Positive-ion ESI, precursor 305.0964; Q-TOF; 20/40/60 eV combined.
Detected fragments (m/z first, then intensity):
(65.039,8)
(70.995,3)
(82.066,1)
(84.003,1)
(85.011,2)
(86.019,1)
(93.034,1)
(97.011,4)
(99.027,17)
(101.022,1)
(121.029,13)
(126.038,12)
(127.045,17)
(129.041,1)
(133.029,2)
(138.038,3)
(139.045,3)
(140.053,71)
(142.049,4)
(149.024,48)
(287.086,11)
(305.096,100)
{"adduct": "[M+H]+", "precursor_ion": "C15H17N2O3S+", "fragments": "287.086 C15H15N2O2S+; 149.024 C8H5O3+; 140.053 C7H10NS+; 138.038 C7H8NS+; 127.045 C6H9NS+; 126.038 C6H8NS+; 121.029 C7H5O2+; 97.011 C5H5S+", "neutral_losses": "H2O (water) to 287.086", "formula": "C15H16N2O3S", "rdbe": "9", "groups": "carboxylic acid; amide; benzene ring; thiazole", "smiles": "Cc1nc(C)c(CCNC(=O)c2cccc(C(=O)O)c2)s1"}
